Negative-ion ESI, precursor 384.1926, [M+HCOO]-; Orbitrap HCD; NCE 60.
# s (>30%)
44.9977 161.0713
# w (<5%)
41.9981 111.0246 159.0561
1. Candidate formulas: C10H23F2N9O2 (+0.4 ppm), C20H25N3O2 (-0.8 ppm), C17H26FN3O3 (-4.2 ppm); 13 CHNOPSFCl formulas within 5 ppm
2. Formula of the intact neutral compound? C20H25N3O2
3. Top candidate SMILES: O=C(Nc1ccc2c(c1)C(=O)NCC2)NC1CC2CC1C1CCCC21
